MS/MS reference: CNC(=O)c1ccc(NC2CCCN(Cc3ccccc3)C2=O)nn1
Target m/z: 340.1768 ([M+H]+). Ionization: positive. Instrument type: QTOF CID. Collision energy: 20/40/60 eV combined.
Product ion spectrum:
BIG PEAKS [30-100%]: 91.055 / 340.178
MID-SIZE PEAKS [5-30%]: 160.113 / 176.083 / 233.104 / 309.136
SMALL PEAKS [0-5%]: 120.057 / 205.110 / 322.168
